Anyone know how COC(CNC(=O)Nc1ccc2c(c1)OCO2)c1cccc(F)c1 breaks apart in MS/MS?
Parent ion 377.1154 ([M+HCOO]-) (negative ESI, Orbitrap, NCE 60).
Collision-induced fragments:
41.9980|135 44.9976|1000 65.9979|49 95.0132|85 107.0370|38 108.0448|101 109.0452|23 134.0240|46 136.0397|162 136.0560|342 152.0344|27
